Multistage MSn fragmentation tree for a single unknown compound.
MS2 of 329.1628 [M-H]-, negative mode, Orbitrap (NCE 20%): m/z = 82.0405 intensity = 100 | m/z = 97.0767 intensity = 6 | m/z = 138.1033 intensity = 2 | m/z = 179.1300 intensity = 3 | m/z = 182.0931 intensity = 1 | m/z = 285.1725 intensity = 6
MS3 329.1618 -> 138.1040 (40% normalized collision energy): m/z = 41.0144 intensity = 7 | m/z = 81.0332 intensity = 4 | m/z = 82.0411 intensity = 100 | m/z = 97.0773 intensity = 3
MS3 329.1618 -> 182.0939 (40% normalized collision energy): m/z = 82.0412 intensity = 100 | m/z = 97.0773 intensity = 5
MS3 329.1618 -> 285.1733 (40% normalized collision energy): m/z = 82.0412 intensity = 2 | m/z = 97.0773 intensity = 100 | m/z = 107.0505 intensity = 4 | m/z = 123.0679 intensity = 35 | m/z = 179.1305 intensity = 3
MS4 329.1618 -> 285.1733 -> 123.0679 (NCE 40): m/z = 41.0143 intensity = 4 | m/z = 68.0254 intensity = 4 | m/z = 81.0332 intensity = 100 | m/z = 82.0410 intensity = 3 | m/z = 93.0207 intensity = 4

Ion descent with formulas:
C17H21N4O3- -(C10H9NO3)-> C7H12N3-
C17H21N4O3- -(CO2)-> C16H21N4O- -(C11H14O)-> C5H7N4-
{"formula": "C17H22N4O3", "smiles": "CC(C)Cn1ncnc1CN1CCOc2ccccc2C1C(=O)O", "name": "4-{[1-(2-methylpropyl)-1H-1,2,4-triazol-5-yl]methyl}-2,3,4,5-tetrahydro-1,4-benzoxazepine-5-carboxylic acid"}
